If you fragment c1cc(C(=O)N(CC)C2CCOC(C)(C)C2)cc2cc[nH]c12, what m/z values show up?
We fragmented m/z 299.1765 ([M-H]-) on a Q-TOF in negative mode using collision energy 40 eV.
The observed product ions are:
above 30% of base peak: 299.177 [C18H23N2O2-], 187.088 [C11H11N2O-], 115.043 [C8H5N-], 185.071 [C11H9N2O-], 116.050 [C8H6N-]
5-30%: 143.040, 171.057 [C10H7N2O-], 239.117 [C15H15N2O-], 271.142
below 5%: 159.055 [C9H7N2O-]
